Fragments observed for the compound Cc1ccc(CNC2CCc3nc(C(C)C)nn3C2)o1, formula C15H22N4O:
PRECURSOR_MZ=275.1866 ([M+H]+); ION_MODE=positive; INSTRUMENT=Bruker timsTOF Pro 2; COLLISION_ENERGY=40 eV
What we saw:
# m/z (Th)	Rel. Int.	annotation
95.0496	100	C6H7O+
138.1033	12	C7H12N3+
164.1184	9	C9H14N3+
181.1456	3	C9H17N4+
Ion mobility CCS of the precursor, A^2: 169.6
